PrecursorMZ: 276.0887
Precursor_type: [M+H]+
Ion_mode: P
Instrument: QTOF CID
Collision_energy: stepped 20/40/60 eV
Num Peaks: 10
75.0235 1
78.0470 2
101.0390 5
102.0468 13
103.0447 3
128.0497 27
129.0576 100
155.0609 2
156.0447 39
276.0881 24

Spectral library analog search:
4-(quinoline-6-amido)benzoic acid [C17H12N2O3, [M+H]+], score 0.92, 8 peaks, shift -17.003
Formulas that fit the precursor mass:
C8H15F2NO7 (-0.9 ppm), C7H11ClFN9 (+1.5 ppm), C15H9N5O (+2.6 ppm), C13H14N3O2P (-3.4 ppm); 29 CHNOPSFCl formulas within 10 ppm
What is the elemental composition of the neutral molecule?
C15H9N5O
What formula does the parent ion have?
C15H10N5O+
Assign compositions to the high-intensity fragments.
129.0576 C9H7N+; 128.0497 C9H6N+
So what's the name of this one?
4-[3-(pyrazin-2-yl)-1,2,4-oxadiazol-5-yl]quinoline
Assigned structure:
c1ccc2c(-c3nc(-c4cnccn4)no3)ccnc2c1
